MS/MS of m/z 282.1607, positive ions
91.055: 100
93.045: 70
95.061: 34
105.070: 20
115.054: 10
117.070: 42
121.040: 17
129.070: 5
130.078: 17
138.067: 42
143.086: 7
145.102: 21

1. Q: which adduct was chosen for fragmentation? [M+H]+
2. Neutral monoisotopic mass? 281.1528
3. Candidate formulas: C17H19N3O (+2.2 ppm), C16H24ClNO (-4.3 ppm), C11H21F2N3O3 (-6.0 ppm), C10H16FN9 (+7.7 ppm), C11H24ClN3O3 (+10.0 ppm); 15 CHNOPSFCl formulas within 10 ppm
4. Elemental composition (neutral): C17H19N3O
5. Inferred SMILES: Cc1cnc(C(=O)NC(Cc2ccccc2)C2CC2)cn1
6. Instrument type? Bruker timsTOF Pro 2
7. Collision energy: 40 eV
8. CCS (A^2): 165.7
